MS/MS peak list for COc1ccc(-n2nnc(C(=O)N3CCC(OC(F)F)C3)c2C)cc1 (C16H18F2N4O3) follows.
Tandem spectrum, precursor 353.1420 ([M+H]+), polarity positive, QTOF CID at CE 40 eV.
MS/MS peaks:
minor (0-5%): 199.0874 / 215.1189
moderate (5-30%): 88.0201 [C3H3FNO+] / 96.0448 [C5H6NO+] / 116.0513 [C5H7FNO+] / 117.0581 / 122.0608 / 133.0659 / 135.0813 / 162.0919 / 175.0635 / 190.0873 / 214.1113 / 282.1181
major (30-100%): 145.0527 / 147.0683 / 148.0762 / 160.0762 / 173.0477 / 188.0717
Collision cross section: 181.8
